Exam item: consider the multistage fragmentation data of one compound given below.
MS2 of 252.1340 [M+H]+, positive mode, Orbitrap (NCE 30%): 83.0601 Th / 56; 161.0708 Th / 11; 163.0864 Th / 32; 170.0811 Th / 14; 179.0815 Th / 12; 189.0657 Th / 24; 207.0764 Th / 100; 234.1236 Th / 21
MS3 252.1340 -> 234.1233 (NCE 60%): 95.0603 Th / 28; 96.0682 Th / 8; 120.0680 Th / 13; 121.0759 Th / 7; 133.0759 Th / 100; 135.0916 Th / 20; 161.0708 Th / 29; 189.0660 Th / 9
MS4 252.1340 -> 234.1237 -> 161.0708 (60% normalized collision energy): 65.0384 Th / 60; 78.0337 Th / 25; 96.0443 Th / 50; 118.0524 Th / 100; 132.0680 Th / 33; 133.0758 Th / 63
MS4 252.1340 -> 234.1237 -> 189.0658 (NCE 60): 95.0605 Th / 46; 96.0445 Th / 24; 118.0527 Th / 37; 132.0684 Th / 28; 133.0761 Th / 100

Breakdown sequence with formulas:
C12H18N3O3+ -(H2O)-> C12H16N3O2+ -(C3H7NO)-> C9H9N2O+
C12H18N3O3+ -(H2O)-> C12H16N3O2+ -(C2H7N)-> C10H9N2O2+
- Formula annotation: C12H17N3O3
- Can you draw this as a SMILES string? CCN1C(=O)CCC(C(=O)O)C1c1nccn1C
